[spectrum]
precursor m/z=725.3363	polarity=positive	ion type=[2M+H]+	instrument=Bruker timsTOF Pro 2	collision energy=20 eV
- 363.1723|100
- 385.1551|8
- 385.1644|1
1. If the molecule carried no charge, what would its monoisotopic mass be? 362.1642
2. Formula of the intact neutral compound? C19H23FN2O4
3. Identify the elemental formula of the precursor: C38H47F2N4O8+
